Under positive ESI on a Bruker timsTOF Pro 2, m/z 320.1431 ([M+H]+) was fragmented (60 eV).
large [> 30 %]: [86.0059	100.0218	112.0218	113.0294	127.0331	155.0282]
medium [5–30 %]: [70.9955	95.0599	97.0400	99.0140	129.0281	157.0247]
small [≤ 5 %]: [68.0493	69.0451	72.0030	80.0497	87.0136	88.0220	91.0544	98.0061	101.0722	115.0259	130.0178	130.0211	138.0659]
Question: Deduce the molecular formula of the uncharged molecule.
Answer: C16H21N3O2S
Question: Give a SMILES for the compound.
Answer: Cc1ncc(CNC(=O)NCC(C)Oc2ccccc2C)s1
